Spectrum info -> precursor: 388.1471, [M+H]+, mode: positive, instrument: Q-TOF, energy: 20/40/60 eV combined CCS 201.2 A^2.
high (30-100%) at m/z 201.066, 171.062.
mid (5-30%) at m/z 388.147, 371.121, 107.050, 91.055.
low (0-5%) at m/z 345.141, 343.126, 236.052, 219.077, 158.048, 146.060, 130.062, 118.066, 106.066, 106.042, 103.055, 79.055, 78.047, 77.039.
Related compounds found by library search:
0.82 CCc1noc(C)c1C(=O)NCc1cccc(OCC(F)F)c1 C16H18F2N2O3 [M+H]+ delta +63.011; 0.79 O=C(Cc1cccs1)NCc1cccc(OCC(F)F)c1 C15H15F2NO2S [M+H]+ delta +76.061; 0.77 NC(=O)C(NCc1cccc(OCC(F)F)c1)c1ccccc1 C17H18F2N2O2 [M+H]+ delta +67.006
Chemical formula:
C20H19F2N3O3
Substructure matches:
amide, benzene ring, pyrazole
SMILES:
Cc1ccc(-n2[nH]c(C(=O)NCc3cccc(OCC(F)F)c3)cc2=O)cc1
Putative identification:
N-{[3-(2,2-difluoroethoxy)phenyl]methyl}-1-(4-methylphenyl)-5-oxo-2,5-dihydro-1H-pyrazole-3-carboxamide
